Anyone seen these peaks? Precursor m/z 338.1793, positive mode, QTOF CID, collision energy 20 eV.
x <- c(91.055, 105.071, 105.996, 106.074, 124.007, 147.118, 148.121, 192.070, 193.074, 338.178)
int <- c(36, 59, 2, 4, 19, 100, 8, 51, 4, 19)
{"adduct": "[M+H]+", "candidate_formulas": "C16H21F2N5O (+1.8 ppm), C18H27NO3S (+2.5 ppm), C13H25F2N5OS (-8.2 ppm), C15H23N5O4 (-8.8 ppm), C18H24FNO4 (+9.2 ppm); 28 CHNOPSFCl formulas within 10 ppm", "formula": "C18H27NO3S", "fragments": "192.070 C7H14NO3S+; 147.118 C11H15+; 124.007 C2H6NO3S+; 105.071 C8H9+", "name": "2-(cyclopentanesulfonyl)-N-(3-methyl-3-phenylbutan-2-yl)acetamide", "smiles": "C(C(=O)NC(C)C(C)(C)c1ccccc1)S(=O)(=O)C1CCCC1"}
